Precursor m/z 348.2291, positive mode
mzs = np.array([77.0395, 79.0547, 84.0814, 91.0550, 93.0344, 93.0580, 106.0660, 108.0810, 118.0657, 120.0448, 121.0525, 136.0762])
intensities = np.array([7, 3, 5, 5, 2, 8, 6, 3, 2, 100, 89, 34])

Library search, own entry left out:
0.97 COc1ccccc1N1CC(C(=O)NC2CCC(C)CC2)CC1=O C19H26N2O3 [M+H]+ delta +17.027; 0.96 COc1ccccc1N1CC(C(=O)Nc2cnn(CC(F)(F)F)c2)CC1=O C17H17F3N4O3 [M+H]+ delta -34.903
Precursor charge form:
[M+H]+
What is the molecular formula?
C19H29N3O3
Label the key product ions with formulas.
136.0762 C8H10NO+; 121.0525 C7H7NO+; 120.0448 C7H6NO+; 93.0580 C6H7N+; 77.0395 C6H5+
Which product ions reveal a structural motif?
84.0814 = tetrahydropyridinium (piperidine type); 77.0395 = phenyl
Proposed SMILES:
C(=O)(CNc1ccccc1OC)N1CCC(N2CCOC(C)C2)CC1
MS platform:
Bruker timsTOF Pro 2
Energy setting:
60 eV
CCS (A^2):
176.7
